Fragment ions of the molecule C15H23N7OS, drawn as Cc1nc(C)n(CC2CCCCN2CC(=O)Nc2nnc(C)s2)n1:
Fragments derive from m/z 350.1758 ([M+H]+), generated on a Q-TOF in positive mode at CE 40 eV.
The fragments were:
(81.070, 2) [C6H9+]  (82.065, 10) [C5H8N+]  (83.086, 4) [C6H11+]  (98.097, 8) [C6H12N+]  (110.097, 100) [C7H12N+]  (116.028, 3) [C3H6N3S+]  (126.092, 14) [C7H12NO+]  (128.028, 6) [C4H6N3S+]  (138.092, 54) [C8H12NO+]  (207.160, 12) [C11H19N4+]  (223.102, 3) [C10H15N4S+]  (225.117, 7) [C10H17N4S+]  (253.112, 14) [C11H17N4OS+]
Collision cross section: 179.9
